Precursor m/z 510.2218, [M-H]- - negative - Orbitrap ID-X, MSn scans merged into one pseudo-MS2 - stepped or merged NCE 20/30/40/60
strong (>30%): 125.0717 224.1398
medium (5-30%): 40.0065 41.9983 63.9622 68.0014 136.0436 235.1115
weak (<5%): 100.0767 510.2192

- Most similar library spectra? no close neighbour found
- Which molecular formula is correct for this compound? C23H37N5O4S2
- SMILES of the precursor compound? N(CC1(c2ccccc2)SC(NC(=O)C(C)(C)C)=NN1C(=O)C(C)(C)C)S(=O)(=O)CCNCC
- Name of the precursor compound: Litronesib
